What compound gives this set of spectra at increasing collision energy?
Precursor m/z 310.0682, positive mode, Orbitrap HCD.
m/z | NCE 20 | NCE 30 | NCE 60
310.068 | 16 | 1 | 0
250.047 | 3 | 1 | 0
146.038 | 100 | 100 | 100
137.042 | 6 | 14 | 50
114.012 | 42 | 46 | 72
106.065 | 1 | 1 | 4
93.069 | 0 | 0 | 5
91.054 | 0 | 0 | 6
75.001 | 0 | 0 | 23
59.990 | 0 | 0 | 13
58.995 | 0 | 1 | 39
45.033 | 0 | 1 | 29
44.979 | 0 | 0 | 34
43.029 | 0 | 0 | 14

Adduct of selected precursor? [M+H]+
Write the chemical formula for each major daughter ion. 146.038 C4H8N3OS+, 137.042 C8H9S+, 114.012 C3H4N3S+, 59.990 CH2NS+, 58.995 C2H3S+, 45.033 C2H5O+, 44.979 CHS+
Candidate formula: C13H15N3O2S2
Assigned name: N-(5-Methoxymethyl-[1,3,4]thiadiazol-2-yl)-2-p-tolylsulfanyl-acetamide
Which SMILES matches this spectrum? COCc1nnc(NC(=O)CSc2ccc(C)cc2)s1
